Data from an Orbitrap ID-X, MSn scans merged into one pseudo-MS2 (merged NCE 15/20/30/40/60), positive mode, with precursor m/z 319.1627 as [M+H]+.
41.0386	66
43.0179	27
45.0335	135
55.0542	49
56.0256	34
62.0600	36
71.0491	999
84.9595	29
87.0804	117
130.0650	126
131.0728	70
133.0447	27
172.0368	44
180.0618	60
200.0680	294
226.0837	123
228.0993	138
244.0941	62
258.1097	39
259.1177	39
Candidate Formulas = C15H21F3N2O2 (-0.3 ppm), C10H22ClF3N6 (+2.4 ppm), C12H22F4N2O3 (-3.9 ppm); 17 CHNOPSFCl formulas within 5 ppm
Formula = C15H21F3N2O2
Class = Trifluoromethylbenzenes
Name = fluvoxamine
Smiles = COCCCCC(=NOCCN)c1ccc(C(F)(F)F)cc1
